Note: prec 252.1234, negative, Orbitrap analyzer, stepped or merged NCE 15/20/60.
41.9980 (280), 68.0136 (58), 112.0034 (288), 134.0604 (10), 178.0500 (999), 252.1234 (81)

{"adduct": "[M-H]-", "formula": "C13H19NO4", "precursor_ion": "C13H18NO4-", "fragments": "178.0500 C9H8NO3-; 112.0034 C4H2NO3-; 68.0136 C3H2NO-; 41.9980 CNO-", "smiles": "O(C(=O)NC1C2C=CC(C2)C1C(=O)O)C(C)(C)C"}
